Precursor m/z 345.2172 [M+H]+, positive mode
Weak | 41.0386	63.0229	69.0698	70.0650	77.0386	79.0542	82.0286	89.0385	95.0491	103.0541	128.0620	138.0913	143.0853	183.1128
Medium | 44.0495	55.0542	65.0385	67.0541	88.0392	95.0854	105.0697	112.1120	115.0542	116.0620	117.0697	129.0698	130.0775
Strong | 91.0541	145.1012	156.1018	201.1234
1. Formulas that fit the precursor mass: C20H28N2O3 (-0.2 ppm), C18H30F2N2S (+0.4 ppm), C13H25FN8O2 (+4.3 ppm); 15 CHNOPSFCl formulas within 5 ppm
2. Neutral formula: C20H28N2O3
3. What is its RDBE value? 8
4. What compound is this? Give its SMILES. CC1CC(CO)CN(C(=O)C(=O)NC2CC(C)(C)c3ccccc32)C1
5. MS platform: Orbitrap ID-X, MSn scans merged into one pseudo-MS2
6. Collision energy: merged NCE 15/20/40/60
